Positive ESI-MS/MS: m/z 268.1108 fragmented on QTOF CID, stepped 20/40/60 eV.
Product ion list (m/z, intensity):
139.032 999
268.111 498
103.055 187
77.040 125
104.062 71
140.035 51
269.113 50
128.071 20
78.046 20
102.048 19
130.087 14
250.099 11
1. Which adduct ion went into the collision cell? [M+H]+
2. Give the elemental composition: C14H18ClNO2
3. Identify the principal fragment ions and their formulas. 139.032 C8H8Cl+, 103.055 C8H7+, 77.040 C6H5+
4. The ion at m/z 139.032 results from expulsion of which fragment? C6H11NO2
5. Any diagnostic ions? 77.040 = phenyl
6. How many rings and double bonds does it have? 6
7. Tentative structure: Cc1ccc(CN2CCC(C(=O)O)CC2)cc1Cl
